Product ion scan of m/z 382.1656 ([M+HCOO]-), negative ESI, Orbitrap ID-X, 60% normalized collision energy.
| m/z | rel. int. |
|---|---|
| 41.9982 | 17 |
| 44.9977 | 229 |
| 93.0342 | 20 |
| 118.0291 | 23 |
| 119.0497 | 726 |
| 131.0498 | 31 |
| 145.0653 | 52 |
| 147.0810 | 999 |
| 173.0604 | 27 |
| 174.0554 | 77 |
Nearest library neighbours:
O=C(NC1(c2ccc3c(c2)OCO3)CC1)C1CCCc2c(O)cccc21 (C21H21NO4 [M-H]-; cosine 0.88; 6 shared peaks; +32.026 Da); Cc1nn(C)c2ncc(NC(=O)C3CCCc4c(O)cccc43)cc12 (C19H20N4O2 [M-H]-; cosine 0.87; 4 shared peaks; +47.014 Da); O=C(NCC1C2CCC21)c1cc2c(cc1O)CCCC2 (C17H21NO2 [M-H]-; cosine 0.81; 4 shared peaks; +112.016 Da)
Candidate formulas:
C11H21F2N7O3 (0.0 ppm), C13H24F5NO3 (-0.7 ppm), C21H23NO3 (-1.2 ppm), C13H25ClFN5O2 (-2.0 ppm), C15H29Cl2N3O (-4.1 ppm); 20 CHNOPSFCl formulas within 5 ppm
Assigned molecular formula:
C21H23NO3
Write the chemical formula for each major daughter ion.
174.0554 C10H8NO2-, 147.0810 C10H11O-, 119.0497 C8H7O-
What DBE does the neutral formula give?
11
Report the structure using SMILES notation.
COc1cccc(C2(NC(=O)C3CCCc4c(O)cccc43)CC2)c1
